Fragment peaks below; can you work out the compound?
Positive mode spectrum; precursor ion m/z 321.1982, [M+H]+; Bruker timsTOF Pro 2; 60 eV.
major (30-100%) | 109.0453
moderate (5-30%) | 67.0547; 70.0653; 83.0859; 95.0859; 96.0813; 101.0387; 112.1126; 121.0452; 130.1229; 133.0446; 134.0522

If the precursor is [M+H]+, then M = 321.1982 - 1.0073 = 320.1909 Da.
Candidates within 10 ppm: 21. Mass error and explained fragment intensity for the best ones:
C11H25FN8S +0.7 ppm, 78%
C18H25FN2O2 +2.9 ppm, 100%
C11H22F2N8O +7.7 ppm, 85%
C13H23F3N6 -8.5 ppm, 85%
Result: C18H25FN2O2 explains the most MS/MS signal at +2.9 ppm, RDBE 7.
MS2 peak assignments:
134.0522 C9H7F+, loss of C9H19N2O2
112.1126 C7H14N+, loss of C11H12FNO2
109.0453 C7H6F+, loss of C11H20N2O2; fluorobenzyl
101.0387 C8H5+, loss of C10H21FN2O2
96.0813 C6H10N+, loss of C12H16FNO2
Fragment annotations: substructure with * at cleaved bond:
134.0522 *C1(c2ccccc2F)CC1
112.1126 *CC1(C)CCN(*)CC1
96.0813 *N1CCC(*)(C)CC1
Note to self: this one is OCC1(C)CCN(C(=O)NCC2(c3ccccc3F)CC2)CC1, C18H25FN2O2.
